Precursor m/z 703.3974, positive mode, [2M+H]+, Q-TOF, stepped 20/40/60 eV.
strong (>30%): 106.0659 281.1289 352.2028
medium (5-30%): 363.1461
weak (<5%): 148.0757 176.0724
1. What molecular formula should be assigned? C21H25N3O2
2. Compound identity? 2-phenyl-N-[({4-[(pyrrolidin-1-yl)methyl]phenyl}carbamoyl)methyl]acetamide
3. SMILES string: O=C(Cc1ccccc1)NCC(=O)Nc1ccc(CN2CCCC2)cc1
